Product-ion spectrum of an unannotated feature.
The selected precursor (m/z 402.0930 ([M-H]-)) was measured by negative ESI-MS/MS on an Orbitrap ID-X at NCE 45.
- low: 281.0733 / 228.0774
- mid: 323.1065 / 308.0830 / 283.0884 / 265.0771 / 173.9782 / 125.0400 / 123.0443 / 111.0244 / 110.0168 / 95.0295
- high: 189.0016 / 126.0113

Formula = C19H18FN3O4S
Smiles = COc1ccc(-c2ccc(C)c(NS(=O)(=O)c3ccc(OC)c(F)c3)c2)nn1
